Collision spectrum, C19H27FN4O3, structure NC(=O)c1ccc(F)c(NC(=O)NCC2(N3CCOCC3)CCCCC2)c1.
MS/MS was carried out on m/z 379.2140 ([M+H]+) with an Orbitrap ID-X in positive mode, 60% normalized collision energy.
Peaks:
Dominant, above 30% of base peak at m/z 88.075 [C4H10NO+]; 95.085 [C7H11+]; 112.112 [C7H14N+]; 181.041 [C8H6FN2O2+].
Intermediate, 5-30% at m/z 67.054 [C5H7+]; 70.065 [C4H8N+]; 138.035 [C7H5FNO+]; 164.014 [C8H3FNO2+].
